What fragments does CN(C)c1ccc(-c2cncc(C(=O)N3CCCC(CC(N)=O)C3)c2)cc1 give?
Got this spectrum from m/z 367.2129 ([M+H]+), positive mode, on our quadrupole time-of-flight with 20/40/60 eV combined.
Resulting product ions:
Tall, 30-100%: 197.1082	225.1031	367.2140. Medium, 5-30%: 154.0662	170.0969	181.0765	182.0846. Short, 0-5%: 153.0578	156.0810	168.0816	169.0879	195.0930	196.1002.
Collision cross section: 196.0
